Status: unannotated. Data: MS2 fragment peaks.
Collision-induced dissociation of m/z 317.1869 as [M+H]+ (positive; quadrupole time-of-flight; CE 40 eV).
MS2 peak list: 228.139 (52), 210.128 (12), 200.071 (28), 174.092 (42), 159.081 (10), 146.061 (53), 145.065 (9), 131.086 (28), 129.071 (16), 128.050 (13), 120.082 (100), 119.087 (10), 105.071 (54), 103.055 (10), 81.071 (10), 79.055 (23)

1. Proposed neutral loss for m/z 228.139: C3H7NO2
2. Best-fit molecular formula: C18H24N2O3
3. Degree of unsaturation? 8
4. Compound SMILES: OC(=O)C1(C(=O)Nc2ccc(CCN(C)C)cc2)CC=CCC1
5. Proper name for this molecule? 1-({4-[2-(dimethylamino)ethyl]phenyl}carbamoyl)cyclohex-3-ene-1-carboxylic acid
